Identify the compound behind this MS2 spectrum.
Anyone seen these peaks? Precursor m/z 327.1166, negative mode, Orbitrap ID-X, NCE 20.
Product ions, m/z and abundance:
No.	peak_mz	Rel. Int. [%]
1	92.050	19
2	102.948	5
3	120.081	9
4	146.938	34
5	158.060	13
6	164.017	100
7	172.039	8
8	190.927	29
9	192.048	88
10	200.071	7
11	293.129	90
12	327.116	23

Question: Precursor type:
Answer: [M-H]-
Question: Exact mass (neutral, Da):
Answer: 328.1245
Question: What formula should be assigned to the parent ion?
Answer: C18H19N2O2S-
Question: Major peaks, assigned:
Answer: 192.048 C10H10NOS-, 164.017 C8H6NOS-, 120.081 C8H10N-, 92.050 C6H6N-
Question: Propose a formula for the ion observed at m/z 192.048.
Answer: C10H10NOS-
Question: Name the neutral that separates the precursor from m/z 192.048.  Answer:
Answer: C8H9NO
Question: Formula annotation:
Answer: C18H20N2O2S
Question: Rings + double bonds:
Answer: 10
Question: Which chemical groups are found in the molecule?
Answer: amide, thioether, benzene ring
Question: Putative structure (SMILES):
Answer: Cc1ccc(NC(=O)CSCC(=O)Nc2ccccc2)c(C)c1
